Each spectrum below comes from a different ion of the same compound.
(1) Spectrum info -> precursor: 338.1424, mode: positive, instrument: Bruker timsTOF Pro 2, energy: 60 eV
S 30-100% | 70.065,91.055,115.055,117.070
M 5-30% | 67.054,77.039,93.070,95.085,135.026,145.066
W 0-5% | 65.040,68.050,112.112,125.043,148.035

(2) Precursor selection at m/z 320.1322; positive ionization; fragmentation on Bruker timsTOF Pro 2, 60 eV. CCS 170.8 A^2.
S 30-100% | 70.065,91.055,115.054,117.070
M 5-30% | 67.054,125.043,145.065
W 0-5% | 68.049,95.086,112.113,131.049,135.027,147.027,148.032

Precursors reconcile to 337.1351 from 338.1424 as [M+H]+, 337.1355 from 320.1322 as [M+H-H2O]+.
Which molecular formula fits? C17H23NO4S
Which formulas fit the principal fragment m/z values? from the [M+H]+ precursor, 145.066 C10H9O+, 117.070 C9H9+, 115.055 C9H7+, 91.055 C7H7+, 70.065 C4H8N+
Proper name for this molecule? 2-[2-(2-hydroxypropyl)pyrrolidine-1-carbonyl]-5-methyl-2,3-dihydro-1lambda6-benzothiophene-1,1-dione
Translate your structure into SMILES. Cc1ccc2c(c1)CC(C(=O)N1CCCC1CC(C)O)S2(=O)=O
